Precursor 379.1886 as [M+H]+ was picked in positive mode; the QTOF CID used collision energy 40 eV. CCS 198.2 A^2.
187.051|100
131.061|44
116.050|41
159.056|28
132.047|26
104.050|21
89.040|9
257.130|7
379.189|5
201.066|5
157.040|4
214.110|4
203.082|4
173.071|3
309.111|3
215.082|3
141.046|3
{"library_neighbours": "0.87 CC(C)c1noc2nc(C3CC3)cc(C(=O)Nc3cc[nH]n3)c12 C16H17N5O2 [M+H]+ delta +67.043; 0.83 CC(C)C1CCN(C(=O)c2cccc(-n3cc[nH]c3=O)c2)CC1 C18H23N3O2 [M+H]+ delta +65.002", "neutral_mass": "378.1804", "candidate_formulas": "C25H27FS (-1.1 ppm), C20H22N6O2 (+2.4 ppm), C14H30ClF3N4S (-4.9 ppm), C16H30ClF3O4 (+7.5 ppm), C12H23FN8O5 (+10.0 ppm); 80 CHNOPSFCl formulas within 10 ppm", "formula": "C20H22N6O2", "smiles": "Cn1cc(-c2noc(-c3cc(C4CC4)nc4onc(CC(C)(C)C)c34)n2)cn1"}
